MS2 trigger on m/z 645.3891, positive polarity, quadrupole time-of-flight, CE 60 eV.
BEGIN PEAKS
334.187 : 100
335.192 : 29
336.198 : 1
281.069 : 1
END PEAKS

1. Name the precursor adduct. [2M+Na]+
2. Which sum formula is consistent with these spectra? C19H25N3O
3. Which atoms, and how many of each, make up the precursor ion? C38H50N6NaO2+
4. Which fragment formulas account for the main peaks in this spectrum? 334.187 C19H25N3NaO+
5. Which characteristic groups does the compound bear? amide, benzene ring, piperidine, pyrazole
6. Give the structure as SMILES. Cn1cc(CC(=O)N2CCCCC2CCc2ccccc2)cn1
